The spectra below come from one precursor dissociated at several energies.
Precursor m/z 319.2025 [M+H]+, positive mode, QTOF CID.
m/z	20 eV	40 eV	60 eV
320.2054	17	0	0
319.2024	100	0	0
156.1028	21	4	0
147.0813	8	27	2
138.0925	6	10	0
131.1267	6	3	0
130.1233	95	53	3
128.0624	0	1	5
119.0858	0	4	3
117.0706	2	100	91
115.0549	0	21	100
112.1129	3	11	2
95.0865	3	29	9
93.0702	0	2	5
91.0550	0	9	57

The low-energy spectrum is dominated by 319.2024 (C18H27N2O3+), the high-energy spectrum by 115.0549 (C9H7+).
fragments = 156.1028 C8H14NO2+, 147.0813 C10H11O+, 138.0925 C8H12NO+, 130.1233 C7H16NO+, 117.0706 C9H9+, 115.0549 C9H7+, 112.1129 C7H14N+, 95.0865 C7H11+
formula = C18H26N2O3
smiles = C(O)C1CCN(C(=O)NCc2cccc3c2CCOC3)C1CC
